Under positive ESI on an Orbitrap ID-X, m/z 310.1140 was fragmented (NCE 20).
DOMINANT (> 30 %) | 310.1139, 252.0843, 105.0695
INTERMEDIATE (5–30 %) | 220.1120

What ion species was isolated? [M]+. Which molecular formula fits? C18H18N2OS. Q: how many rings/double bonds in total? 11. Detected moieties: amide; thioether; benzene ring; indole. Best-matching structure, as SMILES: O=C(N)CSc1cn(Cc2ccccc2C)c2ccccc12.
